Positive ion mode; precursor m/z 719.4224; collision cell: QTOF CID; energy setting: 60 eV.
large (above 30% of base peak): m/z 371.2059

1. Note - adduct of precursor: [2M+Na]+
2. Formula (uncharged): C18H28N4O3
3. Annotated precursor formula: C36H56N8NaO6+
